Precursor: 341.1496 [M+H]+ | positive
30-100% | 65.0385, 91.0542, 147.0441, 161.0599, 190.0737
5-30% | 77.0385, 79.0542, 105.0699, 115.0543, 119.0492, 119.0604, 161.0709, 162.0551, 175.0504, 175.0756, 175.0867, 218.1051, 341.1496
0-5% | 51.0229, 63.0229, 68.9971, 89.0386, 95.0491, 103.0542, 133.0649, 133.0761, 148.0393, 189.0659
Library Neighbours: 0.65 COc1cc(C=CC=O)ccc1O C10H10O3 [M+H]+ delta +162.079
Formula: C19H20N2O4
Smiles: CCOc1ccc(-c2n[nH]c(C)c2Oc2cccc(OC)c2)c(O)c1
Instrument: Orbitrap ID-X, MSn scans merged into one pseudo-MS2
Collision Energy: merged NCE 20/40/45/60
